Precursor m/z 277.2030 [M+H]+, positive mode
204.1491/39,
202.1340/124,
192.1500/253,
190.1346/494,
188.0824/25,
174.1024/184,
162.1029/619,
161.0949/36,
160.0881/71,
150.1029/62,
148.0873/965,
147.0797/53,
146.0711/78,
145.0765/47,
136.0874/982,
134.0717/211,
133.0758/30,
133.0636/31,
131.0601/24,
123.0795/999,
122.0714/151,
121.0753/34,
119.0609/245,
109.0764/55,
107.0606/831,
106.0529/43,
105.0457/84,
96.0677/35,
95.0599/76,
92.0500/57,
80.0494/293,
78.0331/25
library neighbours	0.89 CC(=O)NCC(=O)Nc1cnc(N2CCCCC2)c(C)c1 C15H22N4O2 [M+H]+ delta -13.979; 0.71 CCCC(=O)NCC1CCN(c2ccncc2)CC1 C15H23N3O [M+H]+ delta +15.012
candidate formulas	C12H25FN4O2 (-1.6 ppm), C15H24N4O (+2.6 ppm), C13H29N2O2P (-3.4 ppm), C14H28O5 (+7.4 ppm); 8 CHNOPSFCl formulas within 10 ppm
formula	C15H24N4O
precursor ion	C15H25N4O+
smiles	Cc1cc(NC(=O)CN(C)C)cnc1N1CCCCC1
name	2-(dimethylamino)-N-[5-methyl-6-(piperidin-1-yl)pyridin-3-yl]acetamide
instrument	Bruker timsTOF Pro 2
collision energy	60 eV
ccs	173.3
